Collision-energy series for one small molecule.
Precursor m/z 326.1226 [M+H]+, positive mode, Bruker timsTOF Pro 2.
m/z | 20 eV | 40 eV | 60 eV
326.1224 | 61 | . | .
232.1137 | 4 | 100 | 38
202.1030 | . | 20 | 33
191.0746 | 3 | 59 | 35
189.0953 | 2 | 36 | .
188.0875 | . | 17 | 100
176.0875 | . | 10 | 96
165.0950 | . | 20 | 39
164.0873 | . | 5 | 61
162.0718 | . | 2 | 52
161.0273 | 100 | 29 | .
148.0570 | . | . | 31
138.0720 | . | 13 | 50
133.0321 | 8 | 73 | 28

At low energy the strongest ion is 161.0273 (C6H9O3S+), but at high energy 188.0875 (C12H11FN+) outgrows it.
1. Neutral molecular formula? C16H20FNO3S
2. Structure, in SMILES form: C1CCc2c(F)ccc(C)c2N1C(=O)CC1CCS(=O)(=O)C1
